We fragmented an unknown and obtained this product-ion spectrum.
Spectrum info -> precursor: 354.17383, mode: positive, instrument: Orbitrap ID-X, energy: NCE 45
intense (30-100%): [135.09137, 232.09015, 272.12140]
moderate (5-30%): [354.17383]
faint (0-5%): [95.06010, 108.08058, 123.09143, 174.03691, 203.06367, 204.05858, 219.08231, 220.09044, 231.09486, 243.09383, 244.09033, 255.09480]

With [M+H]+ as the ion type, we get M = 354.17383 - 1.0073 = 353.1666.
Within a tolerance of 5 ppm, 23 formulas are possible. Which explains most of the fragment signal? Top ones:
C17H25FN3O2P -0.8 ppm, 98%
C19H23N5S -2.4 ppm, 99%
C13H22F3N5O3 -2.6 ppm, 99%
C14H26F2N3O3P -4.1 ppm, 99%
Rather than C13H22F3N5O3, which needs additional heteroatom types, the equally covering C19H23N5S is selected (-2.4 ppm, RDBE 11).
Subformula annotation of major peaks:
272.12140 C15H18N3S+, loss of C4H6N2
244.09033 C13H14N3S+, loss of C6H10N2
232.09015 C12H14N3S+, loss of C7H10N2
174.03691 C10H8NS+, loss of C9H16N4
135.09137 C8H11N2+, loss of C11H13N3S
Fragmentation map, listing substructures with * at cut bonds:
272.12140 *CC1CN(c2nc(C)nc3sc4c(c23)CCCC4)C1
135.09137 *CC(C*)Cn1cc(C)cn1
These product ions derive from Cc1cnn(CC2CN(c3nc(C)nc4sc5c(c34)CCCC5)C2)c1, molecular formula C19H23N5S.
